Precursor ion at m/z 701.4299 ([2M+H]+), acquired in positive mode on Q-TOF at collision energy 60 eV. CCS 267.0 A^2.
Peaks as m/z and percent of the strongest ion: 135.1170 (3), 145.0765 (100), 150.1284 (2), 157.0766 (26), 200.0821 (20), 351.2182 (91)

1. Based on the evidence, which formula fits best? C21H26N4O
2. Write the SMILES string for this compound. O=C(NCc1cnn(-c2ccccc2)c1)NC1CC2CC1C1CCCC21
